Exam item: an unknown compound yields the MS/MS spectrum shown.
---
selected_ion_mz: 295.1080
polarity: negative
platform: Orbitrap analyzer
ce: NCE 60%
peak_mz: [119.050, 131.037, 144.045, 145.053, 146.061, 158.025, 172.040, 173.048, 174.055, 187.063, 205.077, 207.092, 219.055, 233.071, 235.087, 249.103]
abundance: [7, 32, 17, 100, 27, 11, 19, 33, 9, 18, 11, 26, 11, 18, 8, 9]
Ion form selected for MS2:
[M-H]-
Neutral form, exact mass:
296.1161
The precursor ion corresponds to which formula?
C17H15N2O3-
Fragmentation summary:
233.071 C15H9N2O-, 219.055 C14H7N2O-, 187.063 C11H9NO2-, 173.048 C10H7NO2-, 172.040 C10H6NO2-, 146.061 C9H8NO-, 145.053 C9H7NO-, 144.045 C9H6NO-
What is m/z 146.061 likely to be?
C9H8NO-
To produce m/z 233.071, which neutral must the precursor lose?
C2H6O2
What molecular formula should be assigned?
C17H16N2O3
Total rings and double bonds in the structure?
11
Class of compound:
Phenols / 1-hydroxy-4-unsubstituted benzenoids
What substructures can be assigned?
phenol; alcohol; benzene ring; pyridine
Any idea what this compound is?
OXFBD04
Which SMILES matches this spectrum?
Cc1noc(C)c1-c1cc(O)cc(C(O)c2cccnc2)c1
